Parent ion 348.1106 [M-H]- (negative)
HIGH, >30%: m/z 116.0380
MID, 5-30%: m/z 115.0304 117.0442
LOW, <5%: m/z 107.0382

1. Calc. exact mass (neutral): 349.1175
2. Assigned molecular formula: C18H15N5O3
3. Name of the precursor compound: N-{4-[(5-methyl-1,3,4-oxadiazol-2-yl)methoxy]phenyl}-1H-1,3-benzodiazole-5-carboxamide
4. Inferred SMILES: Cc1nnc(COc2ccc(NC(=O)c3ccc4[nH]cnc4c3)cc2)o1
5. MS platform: Bruker timsTOF Pro 2
6. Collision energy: 60 eV
7. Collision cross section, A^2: 193.9
